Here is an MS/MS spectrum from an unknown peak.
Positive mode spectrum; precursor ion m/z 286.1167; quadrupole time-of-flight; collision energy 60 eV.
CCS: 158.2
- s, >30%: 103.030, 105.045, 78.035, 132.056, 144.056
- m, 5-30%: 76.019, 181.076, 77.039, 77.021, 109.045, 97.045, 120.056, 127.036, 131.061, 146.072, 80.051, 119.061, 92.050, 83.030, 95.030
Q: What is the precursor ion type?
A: [M+H]+
Q: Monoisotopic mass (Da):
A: 285.1089
Q: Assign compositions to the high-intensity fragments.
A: 181.076 C12H9N2+, 132.056 C7H6N3+, 120.056 C6H6N3+, 105.045 C6H5N2+, 77.021 C3H3F2+
Q: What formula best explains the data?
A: C13H14F3N3O
Q: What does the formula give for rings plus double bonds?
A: 7
Q: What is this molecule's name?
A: 2-[4-hydroxy-4-(trifluoromethyl)azepan-1-yl]pyridine-3-carbonitrile
Q: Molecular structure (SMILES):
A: N#Cc1cccnc1N1CCCC(O)(C(F)(F)F)CC1
